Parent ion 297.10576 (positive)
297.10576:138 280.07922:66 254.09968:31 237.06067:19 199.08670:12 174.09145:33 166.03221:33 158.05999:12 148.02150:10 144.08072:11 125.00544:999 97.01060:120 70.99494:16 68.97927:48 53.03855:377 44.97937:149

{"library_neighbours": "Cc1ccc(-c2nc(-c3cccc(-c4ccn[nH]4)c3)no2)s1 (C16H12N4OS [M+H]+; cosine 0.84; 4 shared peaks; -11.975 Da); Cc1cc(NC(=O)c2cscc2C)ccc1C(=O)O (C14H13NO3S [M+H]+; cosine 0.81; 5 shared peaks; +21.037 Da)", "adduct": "[M+H-H2O]+", "neutral_mass": "314.1089", "candidate_formulas": "C17H18N2O2S (+0.5 ppm), C15H20FO4P (+2.3 ppm), C12H13F3N6O (-4.0 ppm); 25 CHNOPSFCl formulas within 5 ppm", "formula": "C17H18N2O2S", "precursor_ion": "C17H17N2OS+", "fragments": "280.07922 C17H14NOS+; 125.00544 C6H5OS+; 97.01060 C5H5S+", "rdbe": "10", "smiles": "Cc1csc(C(=O)NCC(O)c2cn(C)c3ccccc23)c1", "instrument": "Orbitrap ID-X, MSn scans merged into one pseudo-MS2", "collision_energy": "merged NCE 20/30/40/60"}
